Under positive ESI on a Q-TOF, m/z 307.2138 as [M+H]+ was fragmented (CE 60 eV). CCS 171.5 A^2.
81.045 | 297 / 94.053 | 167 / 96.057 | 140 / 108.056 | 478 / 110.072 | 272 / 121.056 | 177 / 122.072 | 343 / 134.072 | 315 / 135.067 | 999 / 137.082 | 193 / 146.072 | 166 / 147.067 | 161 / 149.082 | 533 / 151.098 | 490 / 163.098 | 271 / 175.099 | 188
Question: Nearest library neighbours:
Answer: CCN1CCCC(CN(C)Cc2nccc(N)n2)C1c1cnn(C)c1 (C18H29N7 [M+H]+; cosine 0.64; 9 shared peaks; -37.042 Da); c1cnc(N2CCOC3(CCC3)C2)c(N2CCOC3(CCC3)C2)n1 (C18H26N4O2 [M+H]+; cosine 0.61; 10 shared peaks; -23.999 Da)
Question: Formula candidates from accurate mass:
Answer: C13H27FN4O3 (-0.6 ppm), C14H31N2O3P (-2.3 ppm), C15H31ClN2O2 (-2.9 ppm), C16H26N4O2 (+3.1 ppm), C11H27ClN8 (+5.9 ppm); 11 CHNOPSFCl formulas within 10 ppm
Question: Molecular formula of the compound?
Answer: C16H26N4O2
Question: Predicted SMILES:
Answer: CN(CC1CCCO1)c1nccnc1N(C)CC1CCCO1
Question: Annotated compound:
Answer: N2,N3-dimethyl-N2,N3-bis[(oxolan-2-yl)methyl]pyrazine-2,3-diamine
